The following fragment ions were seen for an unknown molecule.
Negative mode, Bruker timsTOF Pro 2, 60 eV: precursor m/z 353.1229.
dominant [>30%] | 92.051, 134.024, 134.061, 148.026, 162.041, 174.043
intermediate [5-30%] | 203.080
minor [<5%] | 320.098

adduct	[M-H]-
formula	C16H17F3N4O2
smiles	Cn1cc(C(F)(F)F)nc1C1CCCN(C(=O)c2cc[nH]c(=O)c2)C1
name	4-{3-[1-methyl-4-(trifluoromethyl)-1H-imidazol-2-yl]piperidine-1-carbonyl}-1,2-dihydropyridin-2-one
